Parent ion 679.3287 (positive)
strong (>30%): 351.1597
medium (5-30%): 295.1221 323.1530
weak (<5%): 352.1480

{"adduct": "[2M+Na]+", "formula": "C18H21FN4O", "fragments": "351.1597 C18H21FN4NaO+", "groups": "amide; benzene ring; aryl fluoride", "name": "N-cyclopropyl-2-(4-cyclopropyl-1H-1,2,3-triazol-1-yl)-N-[2-(3-fluorophenyl)ethyl]acetamide", "smiles": "O=C(Cn1cc(C2CC2)nn1)N(CCc1cccc(F)c1)C1CC1", "instrument": "Bruker timsTOF Pro 2", "collision_energy": "40 eV", "ccs": "252.4"}
